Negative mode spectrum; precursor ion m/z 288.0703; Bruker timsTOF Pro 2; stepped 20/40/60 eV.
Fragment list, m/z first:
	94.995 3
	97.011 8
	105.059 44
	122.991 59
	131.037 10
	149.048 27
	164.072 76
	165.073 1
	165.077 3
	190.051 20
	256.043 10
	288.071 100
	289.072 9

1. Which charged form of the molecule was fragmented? [M-H]-
2. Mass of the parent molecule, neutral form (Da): 289.0773
3. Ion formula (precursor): C15H14NO3S-
4. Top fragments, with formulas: 190.051 C10H8NO3-; 164.072 C9H10NO2-; 149.048 C8H7NO2-; 122.991 C6H3OS-; 105.059 C7H7N-
5. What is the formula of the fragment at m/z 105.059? C7H7N-
6. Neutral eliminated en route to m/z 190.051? C5H6S
7. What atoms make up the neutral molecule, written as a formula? C15H15NO3S
8. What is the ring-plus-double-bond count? 9
9. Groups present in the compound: ester; amide; methoxy; benzene ring; thiophene
10. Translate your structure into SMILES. c1sccc1CC(=O)Nc1cc(C(=O)OC)ccc1C
